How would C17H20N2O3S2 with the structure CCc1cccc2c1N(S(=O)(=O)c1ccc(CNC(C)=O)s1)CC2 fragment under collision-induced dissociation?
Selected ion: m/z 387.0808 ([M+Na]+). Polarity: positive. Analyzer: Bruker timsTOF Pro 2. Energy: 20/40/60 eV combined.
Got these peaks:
major [above 30% of base peak]: 241.992 387.081
moderate [5-30%]: 118.065 146.095 243.988
minor [below 5%]: 117.058 177.023 242.991 243.994
CCS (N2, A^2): 183.2
